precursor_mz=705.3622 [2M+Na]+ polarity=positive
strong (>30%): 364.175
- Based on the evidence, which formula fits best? C18H23N5O2
- Main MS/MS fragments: 364.175 C18H23N5NaO2+
- Instrument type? Bruker timsTOF Pro 2
- Collision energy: 20 eV
- CCS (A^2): 260.5
